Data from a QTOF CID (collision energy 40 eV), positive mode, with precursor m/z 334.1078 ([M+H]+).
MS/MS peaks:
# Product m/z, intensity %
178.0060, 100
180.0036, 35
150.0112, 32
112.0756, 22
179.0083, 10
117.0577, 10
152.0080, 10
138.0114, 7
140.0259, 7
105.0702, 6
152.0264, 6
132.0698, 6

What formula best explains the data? C15H16ClN5O2. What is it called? 1-(2-chlorophenyl)-N-(2-methyl-6-oxopiperidin-3-yl)-1H-1,2,3-triazole-4-carboxamide. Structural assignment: C1(=O)CCC(NC(=O)c2cn(-c3ccccc3Cl)nn2)C(C)N1.
